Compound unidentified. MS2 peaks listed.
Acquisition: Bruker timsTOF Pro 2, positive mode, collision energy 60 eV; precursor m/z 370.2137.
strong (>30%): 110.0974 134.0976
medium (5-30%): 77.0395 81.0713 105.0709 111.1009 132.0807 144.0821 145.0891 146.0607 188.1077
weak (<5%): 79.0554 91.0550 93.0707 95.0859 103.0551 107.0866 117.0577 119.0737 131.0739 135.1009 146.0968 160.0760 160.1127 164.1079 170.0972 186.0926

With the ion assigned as [M+H]+, the free molecule has mass 370.2137 - 1.0073 = 369.2064.
formula_candidates=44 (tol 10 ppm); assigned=C21H27N3O3; error=+3.2 ppm; rdbe=10
Breaking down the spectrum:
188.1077 C12H14NO+, loss of C9H14N2O2
146.0607 C9H8NO+, loss of C12H20N2O2
134.0976 C9H12N+, loss of C12H16N2O3
110.0974 C7H12N+, loss of C14H16N2O3
105.0709 C8H9+, loss of C13H19N3O3
Fragmentation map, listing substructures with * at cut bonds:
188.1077 *C1CC(=O)N(c2cccc(C)c2C)C1
146.0607 *C(=O)N(*)c1cccc(C)c1C
134.0976 *CN(*)c1cccc(C)c1C
110.0974 *C1C2CCCC2CN1*
Output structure Cc1cccc(N2CC(C(=O)N3CC4CCCC4C3C(N)=O)CC2=O)c1C, formula C21H27N3O3.
